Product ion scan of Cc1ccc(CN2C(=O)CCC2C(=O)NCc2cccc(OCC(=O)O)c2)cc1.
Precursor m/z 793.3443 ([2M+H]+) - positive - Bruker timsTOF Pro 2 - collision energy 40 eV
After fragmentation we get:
105.070 100 C8H9+
397.176 74 C22H25N2O5+
305.114 12 C15H17N2O5+
223.113 8
293.115 5 C14H17N2O5+
188.110 5
129.067 4 C5H9N2O2+
Ion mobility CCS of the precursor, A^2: 274.9
